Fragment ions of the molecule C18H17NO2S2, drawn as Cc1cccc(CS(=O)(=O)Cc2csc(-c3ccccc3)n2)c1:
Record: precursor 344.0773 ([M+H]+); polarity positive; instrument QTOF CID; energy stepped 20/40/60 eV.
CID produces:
344.0774 (27) C18H18NO2S2+; 279.1072 (19); 175.0451 (28) C10H9NS+; 174.0378 (42) C10H8NS+; 105.0702 (100) C8H9+; 104.0501 (15); 79.0544 (10) C6H7+; 77.0387 (11) C6H5+
